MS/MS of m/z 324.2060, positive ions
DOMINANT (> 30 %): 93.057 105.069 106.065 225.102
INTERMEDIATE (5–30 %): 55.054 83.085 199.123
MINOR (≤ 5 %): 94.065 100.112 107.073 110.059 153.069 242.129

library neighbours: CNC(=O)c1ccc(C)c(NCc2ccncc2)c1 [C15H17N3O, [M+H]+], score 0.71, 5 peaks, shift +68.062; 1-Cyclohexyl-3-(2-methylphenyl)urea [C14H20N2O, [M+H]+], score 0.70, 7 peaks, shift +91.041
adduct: [M+H]+
candidate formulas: C12H29N5O3S (-1.2 ppm), C13H22FN9 (+1.6 ppm), C20H25N3O (-3.2 ppm); 8 CHNOPSFCl formulas within 5 ppm
formula: C20H25N3O
precursor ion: C20H26N3O+
groups: urea, benzene ring, pyridine
smiles: O=C(Nc1cccc(CCc2ccccn2)c1)NC1CCCCC1
instrument: Orbitrap ID-X
collision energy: NCE 60
